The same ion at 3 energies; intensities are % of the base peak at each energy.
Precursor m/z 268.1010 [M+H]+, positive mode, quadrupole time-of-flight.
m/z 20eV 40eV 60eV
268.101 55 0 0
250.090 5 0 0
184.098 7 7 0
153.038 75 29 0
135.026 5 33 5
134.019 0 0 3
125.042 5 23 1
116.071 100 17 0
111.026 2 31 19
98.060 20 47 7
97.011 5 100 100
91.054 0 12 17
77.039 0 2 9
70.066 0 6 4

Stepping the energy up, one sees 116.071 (C5H10NO2+) lose its lead to 97.011 (C5H5S+).
Assign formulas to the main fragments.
153.038 C8H9OS+; 135.026 C8H7S+; 125.042 C7H9S+; 116.071 C5H10NO2+; 111.026 C6H7S+; 98.060 C5H8NO+; 97.011 C5H5S+
Identify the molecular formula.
C13H17NO3S
Canonical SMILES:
c1ccsc1CCCC(=O)N1CCC(C(=O)O)C1
Give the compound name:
1-[4-(thiophen-2-yl)butanoyl]pyrrolidine-3-carboxylic acid
